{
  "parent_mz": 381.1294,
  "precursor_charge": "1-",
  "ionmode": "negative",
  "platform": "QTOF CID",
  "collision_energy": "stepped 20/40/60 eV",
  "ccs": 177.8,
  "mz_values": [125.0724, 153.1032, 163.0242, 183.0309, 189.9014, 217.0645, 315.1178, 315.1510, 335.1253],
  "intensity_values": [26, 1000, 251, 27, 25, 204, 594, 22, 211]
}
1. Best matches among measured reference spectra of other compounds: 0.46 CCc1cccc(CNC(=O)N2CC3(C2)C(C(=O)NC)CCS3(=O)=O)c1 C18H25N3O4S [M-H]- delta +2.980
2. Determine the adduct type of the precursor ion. [M+HCOO]-
3. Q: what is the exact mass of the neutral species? 336.1319
4. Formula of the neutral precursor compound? C14H22F2N2O3S
5. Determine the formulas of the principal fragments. 335.1253 C14H21F2N2O3S-; 315.1178 C14H20FN2O3S-; 153.1032 C8H13N2O-
6. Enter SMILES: N1(S(=O)(=O)CC2CCCC2(F)F)CCCC1C(=O)NC1CC1
